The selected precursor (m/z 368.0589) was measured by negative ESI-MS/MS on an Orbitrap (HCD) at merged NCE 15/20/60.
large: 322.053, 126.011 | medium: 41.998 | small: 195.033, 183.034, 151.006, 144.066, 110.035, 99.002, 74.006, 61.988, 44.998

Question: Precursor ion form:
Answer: [M+HCOO]-
Question: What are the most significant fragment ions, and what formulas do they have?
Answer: 322.053 C13H13ClN5OS-, 183.034 C8H8ClN2O-, 41.998 CNO-
Question: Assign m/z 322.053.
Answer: C13H13ClN5OS-
Question: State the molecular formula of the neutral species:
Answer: C13H14ClN5OS
Question: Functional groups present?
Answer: urea, benzene ring, aryl chloride
Question: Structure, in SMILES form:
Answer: Cc1nnc(N2CC(NC(=O)Nc3cccc(Cl)c3)C2)s1
